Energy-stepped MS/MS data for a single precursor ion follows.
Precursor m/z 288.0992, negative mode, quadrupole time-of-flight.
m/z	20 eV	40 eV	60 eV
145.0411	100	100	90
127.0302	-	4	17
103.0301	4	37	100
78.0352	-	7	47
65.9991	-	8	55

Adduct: [M-H]-
Fragments: 145.0411 C8H5N2O-, 127.0302 C8H3N2-, 78.0352 C5H4N-, 65.9991 C3NO-
Formula: C14H15N3O4
Smiles: CC(C)C(NC(=O)c1cc(-c2cccnc2)on1)C(=O)O
